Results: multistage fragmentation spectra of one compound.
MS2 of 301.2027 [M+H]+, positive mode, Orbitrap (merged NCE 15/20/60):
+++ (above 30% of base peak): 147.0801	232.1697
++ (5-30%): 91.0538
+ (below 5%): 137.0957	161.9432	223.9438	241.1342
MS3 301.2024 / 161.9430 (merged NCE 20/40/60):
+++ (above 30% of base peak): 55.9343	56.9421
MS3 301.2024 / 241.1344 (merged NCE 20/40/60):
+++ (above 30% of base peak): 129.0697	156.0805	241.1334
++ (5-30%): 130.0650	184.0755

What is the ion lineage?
C17H25N4O+, minus C2H8N2 gives C15H17N2O+
FORMULA: C17H24N4O
SMILES: CCCc1ccc(C(=O)NC(Cn2ccnn2)C(C)C)cc1
